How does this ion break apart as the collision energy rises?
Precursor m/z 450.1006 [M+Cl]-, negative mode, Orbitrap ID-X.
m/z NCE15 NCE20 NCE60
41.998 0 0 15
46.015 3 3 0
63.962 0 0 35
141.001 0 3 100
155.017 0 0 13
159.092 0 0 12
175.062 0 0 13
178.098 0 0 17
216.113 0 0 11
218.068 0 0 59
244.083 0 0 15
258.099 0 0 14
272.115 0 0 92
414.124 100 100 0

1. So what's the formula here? C19H21N5O4S
2. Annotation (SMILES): CCC(CS(=O)(=O)c1ccccc1)NC(=O)c1cnn(-c2ccc(=O)[nH]n2)c1C
